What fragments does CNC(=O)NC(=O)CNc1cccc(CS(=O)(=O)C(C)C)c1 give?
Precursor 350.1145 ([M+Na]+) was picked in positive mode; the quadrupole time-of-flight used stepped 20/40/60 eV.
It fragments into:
s (30-100%): 319.0729; 350.1163. m (5-30%): 248.0722; 293.0932; 321.0700; 156.0126.
CCS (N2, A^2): 173.5
